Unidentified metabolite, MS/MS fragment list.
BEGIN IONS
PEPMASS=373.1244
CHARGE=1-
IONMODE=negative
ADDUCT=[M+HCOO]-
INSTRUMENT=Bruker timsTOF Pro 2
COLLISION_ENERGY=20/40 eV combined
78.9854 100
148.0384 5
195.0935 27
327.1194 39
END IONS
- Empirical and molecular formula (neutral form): C15H21FN2O3S
- What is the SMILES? CS(=O)(=O)C1CCN(C(=O)NCCCc2cccc(F)c2)C1
